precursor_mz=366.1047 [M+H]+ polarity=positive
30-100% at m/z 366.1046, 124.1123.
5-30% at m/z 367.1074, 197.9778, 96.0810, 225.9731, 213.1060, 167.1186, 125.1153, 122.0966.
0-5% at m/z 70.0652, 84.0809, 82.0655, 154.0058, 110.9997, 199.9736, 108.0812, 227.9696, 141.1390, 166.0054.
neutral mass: 365.0965
candidate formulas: C13H23Cl2F2NO4 (+0.6 ppm), C17H20ClN3O2S (+2.6 ppm), C11H22ClF2N3O4S (-3.7 ppm), C8H19ClF2N7O3P (+8.4 ppm), C10H25ClN3O5PS (+9.1 ppm); 117 CHNOPSFCl formulas within 10 ppm
formula: C17H20ClN3O2S
fragments: 225.9731 C9H5ClNO2S+, 213.1060 C10H17N2OS+, 197.9778 C8H5ClNOS+, 167.1186 C9H15N2O+, 124.1123 C8H14N+, 122.0966 C8H12N+, 96.0810 C6H10N+, 70.0652 C4H8N+
smiles: O=C(CSc1nc2cc(Cl)ccc2o1)NC1CCN(C2CC2)CC1
instrument: Bruker timsTOF Pro 2
collision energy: stepped 20/40/60 eV
ccs: 187.0
